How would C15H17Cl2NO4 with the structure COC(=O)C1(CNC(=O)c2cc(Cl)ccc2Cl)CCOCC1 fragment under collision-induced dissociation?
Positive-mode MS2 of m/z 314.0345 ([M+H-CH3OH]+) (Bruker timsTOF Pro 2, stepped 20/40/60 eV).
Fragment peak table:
79.0543 | 60 (C6H7+)
97.0650 | 615 (C6H9O+)
108.9842 | 129 (C6H2Cl+)
144.9611 | 401 (C6H3Cl2+)
172.9573 | 999 (C7H3Cl2O+)
189.9822 | 67 (C7H6Cl2NO+)
256.0301 | 213 (C12H12Cl2NO+)
268.0313 | 45 (C13H12Cl2NO+)
286.0405 | 279 (C13H14Cl2NO2+)
314.0350 | 66 (C14H14Cl2NO3+)
CCS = 166.6
